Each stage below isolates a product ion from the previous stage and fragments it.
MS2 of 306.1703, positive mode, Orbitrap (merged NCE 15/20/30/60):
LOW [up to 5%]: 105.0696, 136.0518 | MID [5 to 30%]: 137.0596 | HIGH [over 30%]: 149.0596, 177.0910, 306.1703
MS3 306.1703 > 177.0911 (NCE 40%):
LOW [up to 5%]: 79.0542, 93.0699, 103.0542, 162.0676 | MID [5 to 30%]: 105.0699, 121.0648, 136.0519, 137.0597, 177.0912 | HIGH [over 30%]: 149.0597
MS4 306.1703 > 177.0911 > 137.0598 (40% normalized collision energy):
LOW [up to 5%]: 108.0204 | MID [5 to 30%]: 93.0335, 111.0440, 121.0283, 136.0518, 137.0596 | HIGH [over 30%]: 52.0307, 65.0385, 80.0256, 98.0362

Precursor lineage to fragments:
C17H24NO4+ -(C6H11NO2)-> C11H13O2+ -(C3H4)-> C8H9O2+
Question: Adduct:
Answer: [M+H]+
Question: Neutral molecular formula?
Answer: C17H23NO4
Question: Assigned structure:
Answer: c1cc(C(C)(C)C(=O)NC2CCOCC2)cc2c1OCCO2
